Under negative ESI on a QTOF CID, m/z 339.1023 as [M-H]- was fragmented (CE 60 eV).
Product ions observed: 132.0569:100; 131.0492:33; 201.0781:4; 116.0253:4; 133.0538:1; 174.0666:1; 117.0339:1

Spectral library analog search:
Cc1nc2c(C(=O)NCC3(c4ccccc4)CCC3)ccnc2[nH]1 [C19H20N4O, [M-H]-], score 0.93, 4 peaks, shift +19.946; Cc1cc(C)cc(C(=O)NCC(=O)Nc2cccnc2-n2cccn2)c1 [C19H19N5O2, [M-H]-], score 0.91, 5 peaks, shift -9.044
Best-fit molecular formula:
C18H17ClN4O
Enter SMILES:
Cc1nc2nccc(C(=O)NC3CC(c4ccc(Cl)cc4)C3)c2[nH]1
